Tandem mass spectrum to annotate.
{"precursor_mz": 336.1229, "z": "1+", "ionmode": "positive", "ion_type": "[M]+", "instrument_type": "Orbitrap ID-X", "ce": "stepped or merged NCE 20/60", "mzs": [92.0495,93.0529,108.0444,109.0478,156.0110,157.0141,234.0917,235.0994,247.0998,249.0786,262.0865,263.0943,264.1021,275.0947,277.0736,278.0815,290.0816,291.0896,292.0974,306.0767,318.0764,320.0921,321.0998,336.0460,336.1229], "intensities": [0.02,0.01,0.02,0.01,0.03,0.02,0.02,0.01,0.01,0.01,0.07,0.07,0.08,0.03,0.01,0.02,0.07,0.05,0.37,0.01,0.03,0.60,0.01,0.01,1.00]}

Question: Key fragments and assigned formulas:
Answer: 320.0921 C19H14NO4+, 292.0974 C18H14NO3+, 264.1021 C17H14NO2+
Question: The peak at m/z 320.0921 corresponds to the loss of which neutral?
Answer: CH4
Question: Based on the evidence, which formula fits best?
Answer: C20H18NO4+
Question: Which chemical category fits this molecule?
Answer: Protoberberine alkaloids and derivatives
Question: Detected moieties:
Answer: methoxy; benzene ring; pyridine
Question: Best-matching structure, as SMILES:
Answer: COc1cc2c(cc1OC)-c1cc3ccc4c(c3c[n+]1CC2)OCO4
Question: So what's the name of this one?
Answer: Epiberberine
